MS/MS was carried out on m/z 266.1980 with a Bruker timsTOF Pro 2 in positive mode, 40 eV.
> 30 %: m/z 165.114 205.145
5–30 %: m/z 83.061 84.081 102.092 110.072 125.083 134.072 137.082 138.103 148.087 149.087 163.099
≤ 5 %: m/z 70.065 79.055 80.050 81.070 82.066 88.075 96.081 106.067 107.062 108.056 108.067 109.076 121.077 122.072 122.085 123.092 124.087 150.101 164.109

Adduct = [M+H]+
Neutral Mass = 265.1903
Formula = C13H23N5O
Rdbe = 5
Groups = alcohol, tertiary amine, piperazine
Smiles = Cc1nnc(N2CC(C)N(CCO)C(C)C2)nc1C
